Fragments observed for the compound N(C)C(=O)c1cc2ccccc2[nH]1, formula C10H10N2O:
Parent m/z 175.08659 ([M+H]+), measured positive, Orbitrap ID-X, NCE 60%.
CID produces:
large [above 30% of base peak]: 58.02849; 89.03825; 91.05388; 118.06478
medium [5-30%]: 86.00321; 116.04916; 117.05686; 144.04410
